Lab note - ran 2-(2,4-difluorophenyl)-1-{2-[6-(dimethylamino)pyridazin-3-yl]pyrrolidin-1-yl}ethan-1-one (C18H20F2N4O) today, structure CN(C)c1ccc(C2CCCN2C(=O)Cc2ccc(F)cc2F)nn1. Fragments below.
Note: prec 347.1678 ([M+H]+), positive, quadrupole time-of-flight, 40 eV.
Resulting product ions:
DOMINANT (over 30%): 176.119 [C10H14N3+]
INTERMEDIATE (5 to 30%): 174.103 161.096 133.078 132.071
MINOR (up to 5%): 193.146 164.119 160.088 146.073 131.061 [C8H7N2+] 118.057 106.066
